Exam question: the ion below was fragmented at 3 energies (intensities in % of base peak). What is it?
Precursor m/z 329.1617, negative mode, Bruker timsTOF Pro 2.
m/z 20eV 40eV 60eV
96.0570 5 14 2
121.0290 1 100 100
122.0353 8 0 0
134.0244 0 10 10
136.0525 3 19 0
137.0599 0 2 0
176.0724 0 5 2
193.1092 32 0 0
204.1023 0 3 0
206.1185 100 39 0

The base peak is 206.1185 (C12H16NO2-) when the collision energy is low and 121.0290 (C7H5O2-) when it is high.
What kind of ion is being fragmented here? [M-H]-. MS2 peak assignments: 206.1185 C12H16NO2-, 193.1092 C9H13N4O-, 136.0525 C6H6N3O-, 121.0290 C7H5O2-, 96.0570 C4H6N3-. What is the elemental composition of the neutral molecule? C17H22N4O3. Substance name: 8-methoxy-2,2-dimethyl-N-(1-methyl-1H-pyrazol-4-yl)-2,3,4,5-tetrahydro-1,4-benzoxazepine-4-carboxamide. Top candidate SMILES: COc1ccc2c(c1)OC(C)(C)CN(C(=O)Nc1cnn(C)c1)C2.
